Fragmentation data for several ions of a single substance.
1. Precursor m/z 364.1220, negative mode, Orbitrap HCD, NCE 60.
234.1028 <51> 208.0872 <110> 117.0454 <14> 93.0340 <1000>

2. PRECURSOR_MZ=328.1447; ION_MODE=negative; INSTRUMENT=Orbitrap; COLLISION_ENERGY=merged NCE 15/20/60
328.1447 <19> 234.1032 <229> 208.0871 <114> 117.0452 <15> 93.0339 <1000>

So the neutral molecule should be 329.1526 from 364.1220 as [M+Cl]-; 329.1520 from 328.1447 as [M-H]-.
{"formula": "C21H19N3O", "fragments": "from the [M+Cl]- precursor, 234.1028 C15H12N3-, 208.0872 C13H10N3-, 93.0340 C6H5O-", "name": "N-[1-(2-phenoxyethyl)-1H-benzimidazol-2-yl]-N-phenylamine", "smiles": "c1ccc(Nc2nc3ccccc3n2CCOc2ccccc2)cc1"}
